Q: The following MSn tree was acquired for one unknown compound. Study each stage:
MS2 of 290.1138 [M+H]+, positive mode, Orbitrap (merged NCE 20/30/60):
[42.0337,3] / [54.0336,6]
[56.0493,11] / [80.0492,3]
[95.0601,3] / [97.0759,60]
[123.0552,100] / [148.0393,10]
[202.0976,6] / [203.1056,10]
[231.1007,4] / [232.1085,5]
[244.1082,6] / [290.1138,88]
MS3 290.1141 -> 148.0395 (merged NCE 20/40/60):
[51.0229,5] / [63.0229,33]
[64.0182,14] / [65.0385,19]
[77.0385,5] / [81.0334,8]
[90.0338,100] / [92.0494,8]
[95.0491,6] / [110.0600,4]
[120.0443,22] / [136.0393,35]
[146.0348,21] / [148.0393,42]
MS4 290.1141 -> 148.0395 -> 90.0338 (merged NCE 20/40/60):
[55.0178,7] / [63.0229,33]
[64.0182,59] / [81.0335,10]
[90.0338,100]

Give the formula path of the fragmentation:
C14H16N3O4+ -(C6H10N2O2)-> C8H6NO2+ -(C2H2O2)-> C6H4N+
formula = C14H15N3O4
smiles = n1(C)nc(C)cc1C(=O)Nc1cccc(OCC(=O)O)c1
name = 2-[3-(1,3-dimethyl-1H-pyrazole-5-amido)phenoxy]acetic acid
